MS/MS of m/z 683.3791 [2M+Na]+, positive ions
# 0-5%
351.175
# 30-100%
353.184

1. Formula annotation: C19H26N2O3
2. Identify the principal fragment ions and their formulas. 353.184 C19H26N2NaO3+
3. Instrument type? Bruker timsTOF Pro 2
4. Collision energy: stepped 20/40/60 eV
5. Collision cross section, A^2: 258.3
